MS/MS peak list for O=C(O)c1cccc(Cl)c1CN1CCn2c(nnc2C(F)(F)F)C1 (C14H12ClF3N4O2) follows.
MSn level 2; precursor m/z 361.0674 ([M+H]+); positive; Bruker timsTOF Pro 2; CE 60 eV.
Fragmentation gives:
tall (30-100%):
77.040; 89.040; 125.016; 169.006 [C8H6ClO2+]
medium (5-30%):
105.035; 113.016; 134.037; 138.997; 150.028 [C4H3F3N3+]; 153.010; 166.007; 166.990 [C8H4ClO2+]
short (0-5%):
111.000 [C6H4Cl+]; 118.022; 137.019; 138.028 [C3H3F3N3+]; 141.011; 168.022; 177.038 [C5H4F3N4+]; 194.036
